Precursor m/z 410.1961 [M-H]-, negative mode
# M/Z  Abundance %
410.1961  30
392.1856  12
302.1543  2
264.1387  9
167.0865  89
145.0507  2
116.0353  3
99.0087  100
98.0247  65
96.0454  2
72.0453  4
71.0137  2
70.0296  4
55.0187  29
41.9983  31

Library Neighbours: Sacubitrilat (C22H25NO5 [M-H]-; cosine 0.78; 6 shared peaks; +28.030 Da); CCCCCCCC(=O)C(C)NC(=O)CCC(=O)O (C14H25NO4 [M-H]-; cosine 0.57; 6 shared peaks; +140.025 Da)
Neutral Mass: 411.2046
Candidate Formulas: C24H29NO5 (-2.9 ppm), C19H33Cl2F2N3 (+3.4 ppm), C15H31F2N7S2 (-4.1 ppm); 39 CHNOPSFCl formulas within 5 ppm
Formula: C24H29NO5
Precursor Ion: C24H28NO5-
Fragments: 392.1856 C24H26NO4-; 264.1387 C18H18NO-; 167.0865 C13H11-; 99.0087 C4H3O3-; 98.0247 C4H4NO2-; 72.0453 C3H6NO-; 55.0187 C3H3O-; 41.9983 CNO-
Class: Benzenoids > Benzene and substituted derivatives > Biphenyls and derivatives
Groups: carboxylic acid; ester; amide; benzene ring
Smiles: CCOC(=O)C(C)CC(Cc1ccc(-c2ccccc2)cc1)NC(=O)CCC(=O)O
Name: Sacubitril
Instrument: Orbitrap ID-X, MSn scans merged into one pseudo-MS2
Collision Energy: stepped or merged NCE 20/30/40/60
